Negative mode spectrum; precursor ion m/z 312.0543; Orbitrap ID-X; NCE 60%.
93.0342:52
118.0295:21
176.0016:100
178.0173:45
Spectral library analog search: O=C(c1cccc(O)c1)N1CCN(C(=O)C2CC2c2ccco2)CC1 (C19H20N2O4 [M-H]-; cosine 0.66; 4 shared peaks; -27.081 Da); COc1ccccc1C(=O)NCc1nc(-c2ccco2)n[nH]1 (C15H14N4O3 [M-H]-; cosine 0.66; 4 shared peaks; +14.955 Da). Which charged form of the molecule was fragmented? [M-H]-. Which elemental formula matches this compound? C16H12ClN3O2. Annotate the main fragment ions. 178.0173 C8H5ClN3-; 176.0016 C8H3ClN3-; 118.0295 C7H4NO-; 93.0342 C6H5O-. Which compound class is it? Organoheterocyclic compounds > Diazanaphthalenes > Benzodiazines. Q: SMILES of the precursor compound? Clc1ccc2ncnc(NCc3ccc4c(c3)OCO4)c2c1. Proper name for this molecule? MBCQ.
